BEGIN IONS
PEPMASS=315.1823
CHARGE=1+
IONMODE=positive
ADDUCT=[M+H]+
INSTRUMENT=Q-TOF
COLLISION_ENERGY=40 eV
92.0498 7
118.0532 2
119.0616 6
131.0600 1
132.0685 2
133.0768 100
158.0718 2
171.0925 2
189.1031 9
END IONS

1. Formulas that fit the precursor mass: C17H22N4O2 (+2.4 ppm), C11H24F2N4O4 (-4.9 ppm), C14H26N4O2S (-8.4 ppm); 28 CHNOPSFCl formulas within 10 ppm
2. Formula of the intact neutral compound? C17H22N4O2
3. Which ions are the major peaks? 189.1031 C11H13N2O+; 133.0768 C8H9N2+; 119.0616 C7H7N2+; 92.0498 C6H6N+
4. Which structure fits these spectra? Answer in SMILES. CC1CN(Cc2noc(C(C)(C)C)n2)c2ccccc2NC1=O
